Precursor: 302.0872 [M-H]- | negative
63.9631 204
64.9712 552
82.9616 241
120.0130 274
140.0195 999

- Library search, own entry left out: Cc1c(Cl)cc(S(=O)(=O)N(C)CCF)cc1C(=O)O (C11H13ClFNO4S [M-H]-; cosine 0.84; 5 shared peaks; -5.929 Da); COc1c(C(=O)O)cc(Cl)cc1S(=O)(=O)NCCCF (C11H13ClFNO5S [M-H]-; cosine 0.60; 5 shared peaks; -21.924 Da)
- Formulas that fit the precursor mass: C13H18FNO4S (+1.4 ppm), C8H13F4N5O3 (-3.2 ppm), C12H21Cl2F2NO (-7.8 ppm); 44 CHNOPSFCl formulas within 10 ppm
- Molecular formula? C13H18FNO4S
- Which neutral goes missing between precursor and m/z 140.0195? C10H10O2
- What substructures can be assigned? carboxylic acid, sulfonamide, benzene ring
- Predicted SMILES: CC(C)c1ccc(C(=O)O)cc1S(=O)(=O)N(C)CCF
- MS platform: Bruker timsTOF Pro 2
- CE: 40 eV
- CCS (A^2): 171.4
